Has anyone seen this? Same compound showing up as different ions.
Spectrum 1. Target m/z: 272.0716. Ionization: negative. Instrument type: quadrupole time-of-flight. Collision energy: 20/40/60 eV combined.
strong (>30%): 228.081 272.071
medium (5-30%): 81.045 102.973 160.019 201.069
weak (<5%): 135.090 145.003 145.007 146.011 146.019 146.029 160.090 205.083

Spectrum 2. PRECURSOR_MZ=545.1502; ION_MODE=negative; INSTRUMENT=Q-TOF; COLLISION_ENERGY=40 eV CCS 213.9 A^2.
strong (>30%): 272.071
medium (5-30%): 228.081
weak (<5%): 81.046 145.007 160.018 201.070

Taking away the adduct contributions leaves 273.0789 from 272.0716 as [M-H]-; 273.0787 from 545.1502 as [2M-H]-.
1. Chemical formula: C10H15N3O4S
2. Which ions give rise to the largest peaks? from the [M-H]- precursor, 228.081 C9H14N3O2S-, 201.069 C8H13N2O2S-, 160.019 C4H6N3O2S-, 102.973 C2HNO2S-, 81.045 C4H5N2-
3. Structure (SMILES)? Cn1cc(S(=O)(=O)N2CCC(C(=O)O)CC2)cn1
